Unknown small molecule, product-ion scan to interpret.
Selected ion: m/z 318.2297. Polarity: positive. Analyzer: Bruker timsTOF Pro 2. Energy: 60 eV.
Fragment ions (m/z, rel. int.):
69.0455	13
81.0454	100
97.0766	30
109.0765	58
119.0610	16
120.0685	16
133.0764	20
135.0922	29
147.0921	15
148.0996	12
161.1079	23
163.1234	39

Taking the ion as [M+H]+, the neutral mass is 318.2297 - 1.0073 = 317.2224 Da.
At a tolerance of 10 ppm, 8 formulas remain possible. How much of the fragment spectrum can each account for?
C14H28FN5O2 -0.9 ppm, 31%
C15H32N3O2P -2.5 ppm, 51%
C17H27N5O +2.7 ppm, 69%
Result: C17H27N5O explains the most MS/MS signal at +2.7 ppm, RDBE 7.
So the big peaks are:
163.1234 C10H15N2+, loss of C7H13N3O
161.1079 C10H13N2+, loss of C7H15N3O
135.0922 C8H11N2+, loss of C9H17N3O
133.0764 C8H9N2+, loss of C9H19N3O
109.0765 C6H9N2+, loss of C11H19N3O
97.0766 C5H9N2+, loss of C12H19N3O
81.0454 C4H5N2+, loss of C13H23N3O
Candidate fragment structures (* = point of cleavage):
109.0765 *Cc1cnn(CC)c1
Match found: C17H27N5O / CCn1cc(CNC(c2nccn2CC)C2CCOCC2)cn1
